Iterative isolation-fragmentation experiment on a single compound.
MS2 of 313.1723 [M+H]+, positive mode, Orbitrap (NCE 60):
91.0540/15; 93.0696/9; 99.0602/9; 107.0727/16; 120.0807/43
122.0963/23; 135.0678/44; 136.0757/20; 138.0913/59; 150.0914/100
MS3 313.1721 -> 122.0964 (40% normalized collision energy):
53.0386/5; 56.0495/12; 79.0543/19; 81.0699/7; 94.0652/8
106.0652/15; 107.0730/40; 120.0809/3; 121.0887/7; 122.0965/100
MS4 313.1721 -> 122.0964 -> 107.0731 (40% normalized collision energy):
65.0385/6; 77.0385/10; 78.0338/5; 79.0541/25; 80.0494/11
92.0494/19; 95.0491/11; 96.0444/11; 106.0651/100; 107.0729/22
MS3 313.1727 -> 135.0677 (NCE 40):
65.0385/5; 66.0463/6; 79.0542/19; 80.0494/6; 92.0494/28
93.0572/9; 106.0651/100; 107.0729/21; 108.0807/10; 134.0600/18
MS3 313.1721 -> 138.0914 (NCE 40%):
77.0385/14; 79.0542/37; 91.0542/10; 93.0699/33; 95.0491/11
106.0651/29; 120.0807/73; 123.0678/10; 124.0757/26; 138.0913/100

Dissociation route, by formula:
C16H23F2N2O2+ -(C8H11F2NO2)-> C8H12N+ -(CH3)-> C7H9N+
C16H23F2N2O2+ -(C8H14F2NO)-> C8H9NO+
C16H23F2N2O2+ -(C8H11F2NO)-> C8H12NO+
Formula	C16H22F2N2O2
Smiles	O=C(NCc1c(C)cc(C)nc1OC)C1CCC(F)(F)CC1
